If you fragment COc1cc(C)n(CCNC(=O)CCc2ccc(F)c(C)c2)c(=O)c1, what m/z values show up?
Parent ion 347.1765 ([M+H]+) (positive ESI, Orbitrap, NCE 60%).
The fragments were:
large [>30%]: [166.086 [C9H12NO2+]	123.060 [C8H8F+]]
medium [5-30%]: [208.113 [C12H15FNO+]	164.087 [C10H11FN+]	140.070 [C7H10NO2+]]
small [<5%]: [137.076 [C9H10F+]	44.049 [C2H6N+]]
